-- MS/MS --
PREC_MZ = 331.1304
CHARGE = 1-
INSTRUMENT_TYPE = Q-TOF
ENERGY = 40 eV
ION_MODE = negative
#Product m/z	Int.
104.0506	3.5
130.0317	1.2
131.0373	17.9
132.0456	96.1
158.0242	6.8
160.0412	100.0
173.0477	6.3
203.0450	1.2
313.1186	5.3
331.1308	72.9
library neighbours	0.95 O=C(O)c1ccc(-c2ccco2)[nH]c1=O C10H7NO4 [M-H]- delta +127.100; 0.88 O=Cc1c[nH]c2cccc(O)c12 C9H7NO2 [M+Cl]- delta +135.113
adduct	[M-H]-
formula	C17H20N2O5
precursor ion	C17H19N2O5-
smiles	O=C(NCC1(CCO)CCOC1)c1ccc(-c2ccco2)[nH]c1=O
name	6-(furan-2-yl)-N-{[3-(2-hydroxyethyl)oxolan-3-yl]methyl}-2-oxo-1,2-dihydropyridine-3-carboxamide
